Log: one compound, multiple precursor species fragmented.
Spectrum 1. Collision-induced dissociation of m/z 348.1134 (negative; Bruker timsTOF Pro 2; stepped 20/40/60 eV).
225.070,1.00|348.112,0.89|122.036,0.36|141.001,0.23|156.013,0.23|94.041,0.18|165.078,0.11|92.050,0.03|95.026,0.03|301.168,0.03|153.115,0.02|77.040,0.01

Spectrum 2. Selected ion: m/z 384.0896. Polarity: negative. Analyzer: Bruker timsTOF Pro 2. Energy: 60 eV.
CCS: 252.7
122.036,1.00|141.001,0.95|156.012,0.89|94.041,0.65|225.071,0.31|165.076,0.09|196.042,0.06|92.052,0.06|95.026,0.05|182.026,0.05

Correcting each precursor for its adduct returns 349.1207 from 348.1134 as [M-H]-, 349.1202 from 384.0896 as [M+Cl]-.
Give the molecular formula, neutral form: C15H19N5O3S. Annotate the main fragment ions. from the [M-H]- precursor, 225.070 C10H13N2O2S-; 156.013 C6H6NO2S-; 141.001 C6H5O2S-; 122.036 C5H4N3O-; 94.041 C4H4N3-. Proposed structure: S(=O)(=O)(c1ccccc1)N1CCN(C(=O)CCc2nnc[nH]2)CC1.
